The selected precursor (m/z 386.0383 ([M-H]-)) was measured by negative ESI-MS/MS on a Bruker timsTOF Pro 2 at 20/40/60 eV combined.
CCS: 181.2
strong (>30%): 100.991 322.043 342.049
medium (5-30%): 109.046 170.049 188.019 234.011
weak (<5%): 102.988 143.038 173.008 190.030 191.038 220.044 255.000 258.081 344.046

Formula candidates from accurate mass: C15H15ClFN3O4S (0.0 ppm), C12H9F3N7O3P (-0.2 ppm), C13H9ClF3N7O2 (-0.7 ppm), C8H21Cl2FN5O3PS (-2.1 ppm), C10H13Cl2F2N7O3 (+8.0 ppm); 190 CHNOPSFCl formulas within 10 ppm
What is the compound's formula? C15H15ClFN3O4S
Determine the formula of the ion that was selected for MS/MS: C15H14ClFN3O4S-
Assign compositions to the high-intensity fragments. 342.049 C14H14ClFN3O2S-, 234.011 C7H9ClN3O2S-, 188.019 C7H7FNO2S-, 173.008 C7H6FO2S-, 109.046 C7H6F-
Anyone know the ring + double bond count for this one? 9
Key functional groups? carboxylic acid; sulfonamide; benzene ring; pyrrolidine; pyrazole; aryl fluoride; aryl chloride
Structure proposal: Cc1cc(C(=O)O)c(F)c(S(=O)(=O)N2CCC(n3cc(Cl)cn3)C2)c1
